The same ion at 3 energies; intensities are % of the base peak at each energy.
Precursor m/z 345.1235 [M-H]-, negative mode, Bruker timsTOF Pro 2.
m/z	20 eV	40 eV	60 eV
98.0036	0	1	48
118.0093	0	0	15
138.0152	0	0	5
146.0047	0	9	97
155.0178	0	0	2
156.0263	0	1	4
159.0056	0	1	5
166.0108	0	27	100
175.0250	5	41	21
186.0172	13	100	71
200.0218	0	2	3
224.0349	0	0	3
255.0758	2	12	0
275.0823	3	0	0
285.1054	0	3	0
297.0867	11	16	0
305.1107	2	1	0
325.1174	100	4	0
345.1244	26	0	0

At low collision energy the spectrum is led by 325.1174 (C16H16F3N2O2-); at high energy, 166.0108 (C8H2F2NO-) takes over.
1. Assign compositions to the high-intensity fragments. 325.1174 C16H16F3N2O2-; 297.0867 C14H12F3N2O2-; 186.0172 C8H3F3NO-; 166.0108 C8H2F2NO-; 118.0093 C7HFN-
2. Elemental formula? C16H18F4N2O2
3. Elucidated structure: CC(C)C(=O)N1CCCC1C(=O)Nc1cc(C(F)(F)F)ccc1F
